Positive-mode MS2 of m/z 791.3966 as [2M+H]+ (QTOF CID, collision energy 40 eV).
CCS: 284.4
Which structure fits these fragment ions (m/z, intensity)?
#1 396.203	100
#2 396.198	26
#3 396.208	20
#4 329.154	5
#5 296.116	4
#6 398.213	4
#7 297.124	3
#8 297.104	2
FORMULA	C21H25N5O3
FRAGMENTS	396.203 C21H26N5O3+
RDBE	12
SMILES	c1c(OC)ccc(Cn2ncc3cc(C(=O)N(C)C4CCNC4)cnc32)c1OC
NAME	1-[(2,4-dimethoxyphenyl)methyl]-N-methyl-N-(pyrrolidin-3-yl)-1H-pyrazolo[3,4-b]pyridine-5-carboxamide
